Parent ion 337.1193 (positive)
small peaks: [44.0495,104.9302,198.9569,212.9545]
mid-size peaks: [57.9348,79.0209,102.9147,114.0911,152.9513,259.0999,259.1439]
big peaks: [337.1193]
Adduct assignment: [M+Na]+
neutral_monoisotopic_mass: 314.1300
Formula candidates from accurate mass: C14H22N2O4S (+0.2 ppm), C14H28ClFS2 (-1.3 ppm), C14H19F5O2 (-1.4 ppm), C11H20F2N2O6 (+3.6 ppm), C9H17F3N6O3 (-4.3 ppm); 22 CHNOPSFCl formulas within 5 ppm
Molecular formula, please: C14H22N2O4S
Which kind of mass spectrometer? Orbitrap ID-X, MSn scans merged into one pseudo-MS2
Collision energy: NCE 20/40/45/60 merged
